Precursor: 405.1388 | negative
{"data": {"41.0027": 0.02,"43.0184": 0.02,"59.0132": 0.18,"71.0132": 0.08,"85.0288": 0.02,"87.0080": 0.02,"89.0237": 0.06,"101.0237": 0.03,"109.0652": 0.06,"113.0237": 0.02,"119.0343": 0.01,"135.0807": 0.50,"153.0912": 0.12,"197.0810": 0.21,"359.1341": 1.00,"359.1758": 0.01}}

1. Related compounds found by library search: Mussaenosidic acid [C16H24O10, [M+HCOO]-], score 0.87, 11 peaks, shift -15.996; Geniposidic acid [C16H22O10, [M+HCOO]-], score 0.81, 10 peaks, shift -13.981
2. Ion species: [M+HCOO]-
3. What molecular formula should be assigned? C16H24O9
4. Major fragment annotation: 359.1341 C16H23O9-, 197.0810 C10H13O4-, 135.0807 C9H11O-
5. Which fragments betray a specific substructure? 113.0237 = hexuronic-acid or hexose ring fragment; 59.0132 = acetate or sugar cross-ring ion
6. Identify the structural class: Terpene glycosides
7. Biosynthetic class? Terpenoids / Monoterpenoids
8. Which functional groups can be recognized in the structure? carboxylic acid; alcohol; glycoside
9. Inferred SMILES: CC1CCC2C(C(=O)O)=COC(OC3OC(CO)C(O)C(O)C3O)C12
10. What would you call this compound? 8-Epideoxyloganic acid
11. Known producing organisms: Argylia radiata, Nepeta cataria, Pedicularis verticillata, Pedicularis kansuensis, among others
12. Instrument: Orbitrap ID-X
13. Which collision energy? NCE 15/20/60 merged
